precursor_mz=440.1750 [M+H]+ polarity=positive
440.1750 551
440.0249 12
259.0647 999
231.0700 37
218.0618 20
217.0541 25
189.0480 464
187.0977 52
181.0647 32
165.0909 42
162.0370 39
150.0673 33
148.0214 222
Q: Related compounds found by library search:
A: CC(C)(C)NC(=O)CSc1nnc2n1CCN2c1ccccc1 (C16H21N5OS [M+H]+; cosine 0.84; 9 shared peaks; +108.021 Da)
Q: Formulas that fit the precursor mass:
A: C22H25N5O3S (-0.2 ppm), C12H31FN5O7PS (+2.6 ppm), C13H26ClN9O6 (-3.9 ppm); 88 CHNOPSFCl formulas within 5 ppm
Q: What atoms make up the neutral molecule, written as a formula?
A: C22H25N5O3S
Q: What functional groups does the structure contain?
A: amide, methoxy, aniline nitrogen, thioether, benzene ring
Q: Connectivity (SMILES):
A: n1nc2n(c1SCC(=O)NCCc1ccc(OC)c(OC)c1)CCN2c1ccccc1
Q: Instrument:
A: Orbitrap ID-X
Q: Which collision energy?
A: stepped or merged NCE 20/30/45/60
